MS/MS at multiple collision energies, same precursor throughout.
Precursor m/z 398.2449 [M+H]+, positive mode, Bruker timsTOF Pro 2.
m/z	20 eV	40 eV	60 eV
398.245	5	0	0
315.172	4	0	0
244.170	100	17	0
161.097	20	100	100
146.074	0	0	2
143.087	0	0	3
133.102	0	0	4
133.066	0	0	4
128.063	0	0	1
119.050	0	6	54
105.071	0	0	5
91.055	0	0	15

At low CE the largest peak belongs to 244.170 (C16H22NO+); by high CE, 161.097 (C11H13O+) is largest.
{"fragments": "244.170 C16H22NO+, 161.097 C11H13O+, 119.050 C8H7O+, 91.055 C7H7+", "formula": "C23H31N3O3", "smiles": "CC1(C)Cc2cccc(CN3CCCCC3c3nnc(C4CCOCC4)o3)c2O1"}
